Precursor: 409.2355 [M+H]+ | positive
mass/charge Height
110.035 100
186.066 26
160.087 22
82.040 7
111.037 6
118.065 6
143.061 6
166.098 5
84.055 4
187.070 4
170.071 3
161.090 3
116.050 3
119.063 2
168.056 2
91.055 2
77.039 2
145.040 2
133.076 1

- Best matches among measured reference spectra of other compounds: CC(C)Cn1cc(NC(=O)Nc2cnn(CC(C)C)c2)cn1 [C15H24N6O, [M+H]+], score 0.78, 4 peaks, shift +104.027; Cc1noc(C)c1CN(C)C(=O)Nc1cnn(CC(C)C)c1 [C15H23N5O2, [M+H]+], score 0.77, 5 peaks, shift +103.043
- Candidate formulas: C22H28N6O2 (+2.1 ppm), C21H33ClN4O2 (-2.4 ppm), C18H34ClFN4O3 (-5.2 ppm), C22H33FN2O2S (+8.7 ppm); 68 CHNOPSFCl formulas within 10 ppm
- Which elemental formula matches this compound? C22H28N6O2
- Elucidated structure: CC(C)Cn1nccc1NC(=O)C(=O)Nc1cc(-c2ccccc2)nn1C(C)(C)C
- Instrument: Bruker timsTOF Pro 2
- Collision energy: 60 eV
- Collision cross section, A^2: 219.0
